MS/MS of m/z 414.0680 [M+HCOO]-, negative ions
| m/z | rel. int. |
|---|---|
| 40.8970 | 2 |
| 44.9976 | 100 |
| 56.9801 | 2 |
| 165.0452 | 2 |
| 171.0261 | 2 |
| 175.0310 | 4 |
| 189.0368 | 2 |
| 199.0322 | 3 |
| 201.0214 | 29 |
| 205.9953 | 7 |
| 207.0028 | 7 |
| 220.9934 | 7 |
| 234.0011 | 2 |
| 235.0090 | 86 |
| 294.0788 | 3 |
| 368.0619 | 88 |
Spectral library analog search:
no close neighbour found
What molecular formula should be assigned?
C19H16ClN3OS
Neutral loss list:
CH2O2 (formic acid from the adduct) to 368.0619
How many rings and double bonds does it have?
13
Functional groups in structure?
amide; thioether; benzene ring; aryl chloride
Which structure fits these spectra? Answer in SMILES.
O=C(CSc1ccc(-c2ccc(Cl)cc2)nn1)NCc1ccccc1
Instrument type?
Orbitrap ID-X
Collision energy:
stepped or merged NCE 15/20/60
